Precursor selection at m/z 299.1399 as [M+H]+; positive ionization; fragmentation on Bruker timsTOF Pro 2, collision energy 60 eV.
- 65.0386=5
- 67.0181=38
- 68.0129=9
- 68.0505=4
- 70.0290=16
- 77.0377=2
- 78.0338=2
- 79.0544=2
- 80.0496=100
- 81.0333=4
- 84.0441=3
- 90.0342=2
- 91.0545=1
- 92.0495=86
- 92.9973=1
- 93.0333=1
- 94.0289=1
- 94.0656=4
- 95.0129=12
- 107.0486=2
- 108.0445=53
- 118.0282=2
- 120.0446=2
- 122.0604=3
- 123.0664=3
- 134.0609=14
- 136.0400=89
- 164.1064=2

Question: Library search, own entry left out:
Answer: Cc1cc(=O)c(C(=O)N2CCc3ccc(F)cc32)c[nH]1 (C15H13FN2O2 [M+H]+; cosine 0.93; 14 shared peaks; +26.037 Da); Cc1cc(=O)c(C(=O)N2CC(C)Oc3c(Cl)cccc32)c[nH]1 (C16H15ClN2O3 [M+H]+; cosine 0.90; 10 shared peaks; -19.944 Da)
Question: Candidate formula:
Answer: C17H18N2O3
Question: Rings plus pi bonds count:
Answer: 10
Question: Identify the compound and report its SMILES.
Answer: Cc1ccc2c(c1)N(C(=O)c1c[nH]c(C)cc1=O)CC(C)O2
